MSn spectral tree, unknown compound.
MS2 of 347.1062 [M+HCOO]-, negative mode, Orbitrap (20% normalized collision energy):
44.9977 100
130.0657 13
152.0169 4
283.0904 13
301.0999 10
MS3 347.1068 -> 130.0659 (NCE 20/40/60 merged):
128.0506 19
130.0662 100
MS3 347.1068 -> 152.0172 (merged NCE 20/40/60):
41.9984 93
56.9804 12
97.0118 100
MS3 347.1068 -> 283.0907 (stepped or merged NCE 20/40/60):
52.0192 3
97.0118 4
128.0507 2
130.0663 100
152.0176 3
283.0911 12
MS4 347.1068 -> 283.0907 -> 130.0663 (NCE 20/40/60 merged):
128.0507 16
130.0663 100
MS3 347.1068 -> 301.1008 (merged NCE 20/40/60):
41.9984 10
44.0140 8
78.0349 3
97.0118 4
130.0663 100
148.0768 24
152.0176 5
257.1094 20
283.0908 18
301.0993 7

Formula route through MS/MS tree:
C17H19N2O4S- -(C8H11NO4S)-> C9H8N-
C17H19N2O4S- -(C10H13NO3)-> C7H6NOS-
C17H19N2O4S- -(CH4O3)-> C16H15N2OS- -(C7H7NOS)-> C9H8N-
C17H19N2O4S- -(CH2O2)-> C16H17N2O2S-
Chemical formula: C16H18N2O2S
What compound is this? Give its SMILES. Cc1ccc(CNC(=O)NC2c3ccccc3CC2O)s1
